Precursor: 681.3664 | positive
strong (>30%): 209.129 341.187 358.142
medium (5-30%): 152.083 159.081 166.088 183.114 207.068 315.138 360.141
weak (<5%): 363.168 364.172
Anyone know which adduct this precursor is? [2M+H]+
Which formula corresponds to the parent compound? C20H24N2O3
Identify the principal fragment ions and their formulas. 341.187 C20H25N2O3+; 209.129 C11H17N2O2+; 183.114 C9H15N2O2+; 166.088 C9H12NO2+; 159.081 C11H11O+
Ring/double-bond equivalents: 10
Please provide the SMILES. Cc1c(C(C)NC(=O)N2CC3CC4CC3C2C4O)oc2ccccc12
Which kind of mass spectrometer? Bruker timsTOF Pro 2
Collision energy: 40 eV
CCS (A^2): 246.1
